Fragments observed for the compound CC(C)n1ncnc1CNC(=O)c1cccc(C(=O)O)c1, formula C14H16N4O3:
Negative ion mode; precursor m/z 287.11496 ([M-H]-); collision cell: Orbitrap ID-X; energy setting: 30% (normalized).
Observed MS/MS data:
pk 201.07842 100, pk 120.04537 13, pk 98.03571 13, pk 68.02500 5, pk 83.06110 3, pk 243.12573 3, pk 287.11606 2
